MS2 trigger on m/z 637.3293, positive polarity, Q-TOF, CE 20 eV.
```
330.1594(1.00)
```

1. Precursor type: [2M+Na]+
2. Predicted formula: C16H22FN3O2
